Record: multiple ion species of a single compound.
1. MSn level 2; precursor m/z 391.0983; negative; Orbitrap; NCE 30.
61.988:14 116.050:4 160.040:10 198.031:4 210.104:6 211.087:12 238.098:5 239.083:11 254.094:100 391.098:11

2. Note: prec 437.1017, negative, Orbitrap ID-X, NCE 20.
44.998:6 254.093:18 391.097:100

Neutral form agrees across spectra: 392.1056 from 391.0983 as [M-H]-, 392.1035 from 437.1017 as [M+HCOO]-.
{"formula": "C21H17ClN4O2", "fragments": "from the [M-H]- precursor, 211.087 C13H11N2O-; 198.031 C10H4N3O2-; 116.050 C8H6N-", "name": "4-{2-[3-(3-CHLOROPHENYL)-1,2,4-OXADIAZOL-5-YL]PYRROLIDINE-1-CARBONYL}-1H-INDOLE", "smiles": "c1cc2c(C(=O)N3CCCC3c3nc(-c4cccc(Cl)c4)no3)cccc2[nH]1"}
